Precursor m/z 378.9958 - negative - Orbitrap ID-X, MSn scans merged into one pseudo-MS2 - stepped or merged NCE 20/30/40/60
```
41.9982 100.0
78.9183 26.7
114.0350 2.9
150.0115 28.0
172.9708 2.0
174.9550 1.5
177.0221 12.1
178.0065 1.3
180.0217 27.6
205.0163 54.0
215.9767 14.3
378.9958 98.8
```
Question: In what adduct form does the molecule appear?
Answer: [M-H]-
Question: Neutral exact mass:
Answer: 380.0040
Question: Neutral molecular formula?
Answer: C15H14BrClN4O
Question: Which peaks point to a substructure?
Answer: 78.9183 = bromide; 41.9982 = cyanate
Question: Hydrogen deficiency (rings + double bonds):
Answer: 10
Question: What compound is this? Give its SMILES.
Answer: Cc1c(Br)c(C(=O)NCc2cc3cc(Cl)ccc3[nH]2)nn1C
